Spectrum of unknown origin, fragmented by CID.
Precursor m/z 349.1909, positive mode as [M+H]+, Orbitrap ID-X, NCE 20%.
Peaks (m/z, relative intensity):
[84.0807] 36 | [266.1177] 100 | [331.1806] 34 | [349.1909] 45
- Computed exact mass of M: 348.1838
- What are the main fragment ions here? 331.1806 C22H23N2O+, 266.1177 C17H16NO2+, 84.0807 C5H10N+
- Elemental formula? C22H24N2O2
- double_bond_equivalents: 12
- List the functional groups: alcohol, methoxy, secondary amine, benzene ring, pyridine, piperidine
- What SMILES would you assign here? COc1ccc(-c2cc(C(O)C3CCCCN3)c3ccccc3n2)cc1
